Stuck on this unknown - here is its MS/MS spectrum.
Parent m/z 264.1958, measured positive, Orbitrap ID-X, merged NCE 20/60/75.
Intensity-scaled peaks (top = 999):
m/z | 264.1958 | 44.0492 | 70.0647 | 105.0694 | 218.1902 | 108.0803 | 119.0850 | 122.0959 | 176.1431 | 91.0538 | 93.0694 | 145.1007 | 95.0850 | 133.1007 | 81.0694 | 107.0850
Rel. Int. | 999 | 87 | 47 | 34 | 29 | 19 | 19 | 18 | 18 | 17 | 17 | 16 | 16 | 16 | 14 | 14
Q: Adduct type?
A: [M+H]+
Q: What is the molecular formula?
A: C16H25NO2
Q: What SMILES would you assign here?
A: O=C1OC2C(C(C)C)C1C1CCC3CN(C)C2C31C
Q: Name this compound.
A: Dendrobine
